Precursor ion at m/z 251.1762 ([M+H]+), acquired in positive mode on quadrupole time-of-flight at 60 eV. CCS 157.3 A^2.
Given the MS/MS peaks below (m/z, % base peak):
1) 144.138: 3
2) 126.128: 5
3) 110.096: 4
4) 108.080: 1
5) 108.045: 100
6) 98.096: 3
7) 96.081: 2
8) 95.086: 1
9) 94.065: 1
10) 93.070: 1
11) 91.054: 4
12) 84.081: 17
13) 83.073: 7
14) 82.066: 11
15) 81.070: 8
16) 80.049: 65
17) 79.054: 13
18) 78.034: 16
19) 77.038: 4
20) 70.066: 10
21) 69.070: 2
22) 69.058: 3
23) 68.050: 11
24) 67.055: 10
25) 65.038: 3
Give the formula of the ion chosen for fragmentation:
C14H23N2O2+
For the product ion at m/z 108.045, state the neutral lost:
C8H17NO
Key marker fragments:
70.066 = pyrrolinium (proline/pyrrolidine immonium)
Neutral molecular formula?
C14H22N2O2
Identify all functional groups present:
amide; alcohol; pyrrolidine
Putative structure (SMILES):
Cc1cc[nH]c1C(=O)N1CCC(CO)(C(C)C)C1
